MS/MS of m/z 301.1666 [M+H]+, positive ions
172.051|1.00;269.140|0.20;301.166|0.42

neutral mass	300.1586
candidate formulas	C16H20N4O2 (+2.3 ppm), C12H25FO7 (+3.0 ppm), C11H21ClN8 (+5.2 ppm), C12H26ClFN2O3 (-7.6 ppm); 25 CHNOPSFCl formulas within 10 ppm
formula	C16H20N4O2
neutral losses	CH4O (methanol) to 269.140
smiles	COC1CN(C(=O)c2cccc(-c3ncn[nH]3)c2)CCC1C
instrument	Bruker timsTOF Pro 2
collision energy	20 eV
ccs	171.4
